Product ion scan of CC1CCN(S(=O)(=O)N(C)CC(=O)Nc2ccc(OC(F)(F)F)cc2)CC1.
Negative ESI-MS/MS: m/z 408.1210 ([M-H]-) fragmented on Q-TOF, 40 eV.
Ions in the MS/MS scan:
162.059 100 C6H12NO2S-
191.086 92
408.123 63 C16H21F3N3O4S-
64.971 21 HO2S-
63.963 15 O2S-
247.070 10 C10H10F3N2O2-
176.034 7 C7H5F3NO-
245.054 7
84.991 6 CF3O-
92.989 5 CH3NO2S-
93.996 5 CH4NO2S-
193.084 2
